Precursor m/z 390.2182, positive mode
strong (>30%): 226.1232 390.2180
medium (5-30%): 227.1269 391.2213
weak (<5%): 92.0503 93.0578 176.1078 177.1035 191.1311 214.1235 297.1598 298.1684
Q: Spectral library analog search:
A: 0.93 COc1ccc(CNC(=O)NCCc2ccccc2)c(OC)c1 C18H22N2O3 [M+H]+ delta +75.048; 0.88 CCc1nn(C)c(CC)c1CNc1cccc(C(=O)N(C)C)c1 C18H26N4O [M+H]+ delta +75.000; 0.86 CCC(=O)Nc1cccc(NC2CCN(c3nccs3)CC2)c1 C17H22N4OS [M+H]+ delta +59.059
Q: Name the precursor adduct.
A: [M+H]+
Q: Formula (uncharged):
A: C24H27N3O2
Q: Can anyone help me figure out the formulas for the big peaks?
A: 226.1232 C15H16NO+; 214.1235 C14H16NO+; 191.1311 C12H17NO+
Q: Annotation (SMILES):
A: Cc1cc(CNC2CCOC2c2cccnc2)cc(C)c1OCc1ccccn1
Q: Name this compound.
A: (2R,3S)-N-({3,5-dimethyl-4-[(pyridin-2-yl)methoxy]phenyl}methyl)-2-(pyridin-3-yl)oxolan-3-amine
Q: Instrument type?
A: Bruker timsTOF Pro 2
Q: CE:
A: 20 eV
Q: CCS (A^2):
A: 185.1
